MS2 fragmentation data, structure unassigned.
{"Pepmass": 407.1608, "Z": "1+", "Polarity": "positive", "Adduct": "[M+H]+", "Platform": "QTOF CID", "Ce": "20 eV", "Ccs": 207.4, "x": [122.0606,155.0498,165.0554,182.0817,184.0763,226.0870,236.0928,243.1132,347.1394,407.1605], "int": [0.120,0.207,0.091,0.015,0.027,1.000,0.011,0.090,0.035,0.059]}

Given [M+H]+, one obtains M = 407.1608 - 1.0073 = 406.1535 Da.
How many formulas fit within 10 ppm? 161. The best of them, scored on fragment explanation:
C16H22N8O3S -0.1 ppm, 100%
C14H24F2N8S2 +0.4 ppm, 99%
C20H23FN2O6 -1.2 ppm, 100%
C23H22N2O5 +1.6 ppm, 100%
C21H24F2N2O2S +2.1 ppm, 100%
Candidate C23H22N2O5 preferred (+1.6 ppm, RDBE 14); candidates such as C16H22N8O3S achieve the same coverage only with more heteroatom kinds.
Reading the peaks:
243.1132 C14H15N2O2+, loss of C9H8O3
226.0870 C14H12NO2+, loss of C9H11NO3
165.0554 C9H9O3+, loss of C14H14N2O2
155.0498 C11H7O+, loss of C12H16N2O4
122.0606 C7H8NO+, loss of C16H15NO4
Result: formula C23H22N2O5, SMILES COC(=O)C(NC(=O)CCNC(=O)c1ccc2ccccc2c1)c1ccc(O)cc1
